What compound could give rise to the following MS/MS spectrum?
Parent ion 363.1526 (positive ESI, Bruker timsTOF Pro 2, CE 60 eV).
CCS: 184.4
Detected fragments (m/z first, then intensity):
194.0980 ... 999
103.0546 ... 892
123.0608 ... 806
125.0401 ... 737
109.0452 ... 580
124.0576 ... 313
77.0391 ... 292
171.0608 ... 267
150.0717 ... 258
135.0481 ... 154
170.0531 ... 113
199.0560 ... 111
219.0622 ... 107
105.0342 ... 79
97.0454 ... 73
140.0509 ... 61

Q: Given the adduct [M+H]+, what is the neutral mass? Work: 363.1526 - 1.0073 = 362.1453 Da.
Accurate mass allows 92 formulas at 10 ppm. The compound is C19H20F2N2O3 (+3.1 ppm, 10 rings plus double bonds).
Fragment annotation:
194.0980 C11H13FNO+, loss of C8H8FNO2
150.0717 C9H9FN+, loss of C10H12FNO3
140.0509 C7H7FNO+, loss of C12H14FNO2
135.0481 C8H6FN+, loss of C11H15FNO3
125.0401 C7H6FO+, loss of C12H15FN2O2
109.0452 C7H6F+, loss of C12H15FN2O3; fluorobenzyl
77.0391 C6H5+, loss of C13H16F2N2O3; phenyl
Suggested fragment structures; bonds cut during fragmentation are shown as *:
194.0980 *C(c1ccccc1F)N1CCOCC1
140.0509 *NCc1ccc(O)c(F)c1
125.0401 *Cc1ccc(O)c(F)c1
77.0391 *c1ccccc1*
So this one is N-[(3-fluoro-4-hydroxyphenyl)methyl]-2-(2-fluorophenyl)-2-(morpholin-4-yl)acetamide, C19H20F2N2O3, with SMILES O=C(NCc1ccc(O)c(F)c1)C(c1ccccc1F)N1CCOCC1.
